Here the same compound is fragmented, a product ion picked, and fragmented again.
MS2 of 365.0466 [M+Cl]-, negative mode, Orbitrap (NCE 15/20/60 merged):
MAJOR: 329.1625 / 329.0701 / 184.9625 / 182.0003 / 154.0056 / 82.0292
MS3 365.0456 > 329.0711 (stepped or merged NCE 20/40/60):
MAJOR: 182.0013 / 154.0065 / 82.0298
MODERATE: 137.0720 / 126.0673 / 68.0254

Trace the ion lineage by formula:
C17H15Cl2N2O3- -(ClH)-> C17H14ClN2O3-
formula	C17H15ClN2O3
smiles	CC(NC(=O)Cn1c(=O)oc2ccc(Cl)cc21)c1ccccc1
